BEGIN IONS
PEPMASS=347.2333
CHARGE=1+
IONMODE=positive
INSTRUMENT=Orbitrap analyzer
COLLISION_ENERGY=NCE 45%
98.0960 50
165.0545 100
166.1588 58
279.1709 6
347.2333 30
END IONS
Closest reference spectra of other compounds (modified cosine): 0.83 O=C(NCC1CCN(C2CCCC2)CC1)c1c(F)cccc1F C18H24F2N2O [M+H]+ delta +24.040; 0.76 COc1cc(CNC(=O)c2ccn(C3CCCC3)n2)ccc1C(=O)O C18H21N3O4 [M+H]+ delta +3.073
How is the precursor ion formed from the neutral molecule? [M+H]+
Which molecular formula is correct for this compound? C20H30N2O3
Structure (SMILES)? COc1cc(OC)cc(C(=O)NCC2CCN(C3CCCC3)CC2)c1
